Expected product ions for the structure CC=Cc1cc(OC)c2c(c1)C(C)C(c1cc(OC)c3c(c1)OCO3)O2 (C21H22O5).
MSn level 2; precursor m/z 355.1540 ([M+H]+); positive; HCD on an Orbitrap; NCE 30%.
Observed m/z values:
+++, above 30% of base peak | 165.055, 171.081, 179.070, 188.083, 191.070, 203.107
++, 5-30% | 143.086, 176.047
